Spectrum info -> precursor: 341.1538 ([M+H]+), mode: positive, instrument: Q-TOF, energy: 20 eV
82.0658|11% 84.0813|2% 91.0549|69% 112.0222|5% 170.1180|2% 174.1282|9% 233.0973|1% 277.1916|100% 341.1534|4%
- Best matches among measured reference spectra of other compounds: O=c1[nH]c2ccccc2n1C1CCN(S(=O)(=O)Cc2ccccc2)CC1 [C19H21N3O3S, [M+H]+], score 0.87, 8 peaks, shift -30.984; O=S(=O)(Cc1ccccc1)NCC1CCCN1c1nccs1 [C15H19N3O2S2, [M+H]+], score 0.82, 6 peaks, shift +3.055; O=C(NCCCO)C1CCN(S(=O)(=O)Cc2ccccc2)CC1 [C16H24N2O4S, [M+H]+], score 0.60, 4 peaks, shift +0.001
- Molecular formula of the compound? C16H24N2O4S
- Do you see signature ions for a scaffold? 91.0549 = benzyl/tropylium, 84.0813 = tetrahydropyridinium (piperidine type)
- Calc. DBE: 6
- What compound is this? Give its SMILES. COC(C)C(=O)NC1CCN(S(=O)(=O)Cc2ccccc2)CC1
